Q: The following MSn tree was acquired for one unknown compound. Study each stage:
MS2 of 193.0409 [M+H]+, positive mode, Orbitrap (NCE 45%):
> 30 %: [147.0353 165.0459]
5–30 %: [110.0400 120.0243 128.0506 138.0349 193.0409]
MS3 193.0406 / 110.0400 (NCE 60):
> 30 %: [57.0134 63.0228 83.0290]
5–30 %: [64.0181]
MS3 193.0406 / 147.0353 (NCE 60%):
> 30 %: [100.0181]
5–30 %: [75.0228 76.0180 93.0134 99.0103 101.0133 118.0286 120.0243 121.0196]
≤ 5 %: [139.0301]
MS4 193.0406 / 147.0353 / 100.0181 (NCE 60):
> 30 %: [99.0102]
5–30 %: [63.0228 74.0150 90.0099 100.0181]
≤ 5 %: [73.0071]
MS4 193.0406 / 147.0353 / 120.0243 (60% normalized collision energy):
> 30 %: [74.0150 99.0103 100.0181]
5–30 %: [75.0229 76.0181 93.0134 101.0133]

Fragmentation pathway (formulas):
C9H6FN2O2+, minus CH2O2 gives C8H4FN2+, minus CH2FN gives C7H2N+
C9H6FN2O2+, minus CH2O2 gives C8H4FN2+, minus CHN gives C7H3FN+
- Based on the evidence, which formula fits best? C9H5FN2O2
- In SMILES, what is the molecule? c12ncc(F)cc1nccc2C(=O)O
